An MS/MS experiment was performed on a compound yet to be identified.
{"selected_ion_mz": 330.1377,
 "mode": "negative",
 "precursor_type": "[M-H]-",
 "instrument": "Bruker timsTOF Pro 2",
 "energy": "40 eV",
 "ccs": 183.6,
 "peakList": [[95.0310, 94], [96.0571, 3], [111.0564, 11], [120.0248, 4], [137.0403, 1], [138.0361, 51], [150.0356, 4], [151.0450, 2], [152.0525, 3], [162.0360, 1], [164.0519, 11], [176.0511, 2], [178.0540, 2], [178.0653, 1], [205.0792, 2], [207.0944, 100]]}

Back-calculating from [M-H]-, 330.1377 + 1.0073 yields a neutral mass of 331.1450 Da.
Only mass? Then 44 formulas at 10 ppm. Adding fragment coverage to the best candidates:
C16H18FN5O2 +1.6 ppm, 100%
C13H19F2N5O3 -1.9 ppm, 99%
C14H23FN3O3P -3.4 ppm, 99%
Consensus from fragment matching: C16H18FN5O2 (+1.6 ppm error, RDBE 10).
Main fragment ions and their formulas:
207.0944 C11H12FN2O-, loss of C5H5N3O
164.0519 C9H7FNO-, loss of C7H10N4O
150.0356 C8H5FNO-, loss of C8H12N4O
138.0361 C7H5FNO-, loss of C9H12N4O
120.0248 C7H3FN-, loss of C9H14N4O2
111.0564 C5H7N2O-, loss of C11H10FN3O
95.0310 C6H4F-, loss of C10H13N5O2
Structural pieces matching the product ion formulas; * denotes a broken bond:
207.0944 *N1CCN(C(=O)c2ccc(F)cc2)CC1
138.0361 *N(*)C(=O)c1ccc(F)cc1
95.0310 *c1ccc(F)cc1
Result: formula C16H18FN5O2, SMILES Cn1nccc1NC(=O)N1CCN(C(=O)c2ccc(F)cc2)CC1
